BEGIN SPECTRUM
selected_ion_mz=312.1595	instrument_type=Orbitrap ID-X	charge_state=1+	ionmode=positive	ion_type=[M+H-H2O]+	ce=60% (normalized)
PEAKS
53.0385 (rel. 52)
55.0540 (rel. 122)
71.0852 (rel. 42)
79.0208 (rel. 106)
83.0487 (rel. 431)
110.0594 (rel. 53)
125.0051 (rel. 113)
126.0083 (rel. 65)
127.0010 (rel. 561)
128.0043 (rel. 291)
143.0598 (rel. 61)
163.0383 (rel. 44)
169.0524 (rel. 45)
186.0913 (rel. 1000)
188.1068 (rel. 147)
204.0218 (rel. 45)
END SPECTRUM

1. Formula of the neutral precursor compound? C19H23NO4
2. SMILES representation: CC(C)(CC(=O)O)CC(=O)Nc1ccc2oc3c(c2c1)CCCC3
